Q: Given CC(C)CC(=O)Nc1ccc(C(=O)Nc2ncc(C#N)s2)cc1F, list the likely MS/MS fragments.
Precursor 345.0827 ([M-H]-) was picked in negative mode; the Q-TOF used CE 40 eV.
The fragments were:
122.990: 100.0; 123.997: 76.6 = C4H2N3S-; 345.082: 27.3 = C16H14FN4O2S-; 96.987: 23.4 = C3HN2S-; 262.099: 16.9; 90.010: 15.0; 95.979: 14.7 = C3N2S-; 255.059: 10.6; 174.093: 9.0 = C11H12NO-; 242.093: 5.3; 199.087: 3.8 = C12H11N2O-; 325.076: 3.6 = C16H13N4O2S-; 231.059: 3.4; 218.064: 3.3; 266.065: 2.6; 241.018: 2.5 = C11H5N4OS-; 240.036: 2.5; 124.981: 2.4 = C4HN2OS-; 214.007: 2.4 = C10H4N3OS-; 260.017: 2.2
Ion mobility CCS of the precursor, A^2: 186.2
